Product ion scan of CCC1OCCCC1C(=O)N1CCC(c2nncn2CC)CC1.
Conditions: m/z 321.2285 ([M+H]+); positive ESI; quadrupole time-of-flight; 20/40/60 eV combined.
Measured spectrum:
181.1458 = 1.000 = C9H17N4+ | 321.2290 = 0.600 = C17H29N4O2+ | 303.2190 = 0.118 = C17H27N4O+ | 263.1876 = 0.111 = C14H23N4O+ | 207.1249 = 0.088 = C10H15N4O+ | 164.1192 = 0.065 = C9H14N3+ | 136.0878 = 0.059 = C7H10N3+ | 82.0664 = 0.040 = C5H8N+ | 113.0970 = 0.032 = C7H13O+ | 179.1301 = 0.031 = C9H15N4+ | 98.0723 = 0.031 = C4H8N3+ | 153.1145 = 0.028 = C7H13N4+
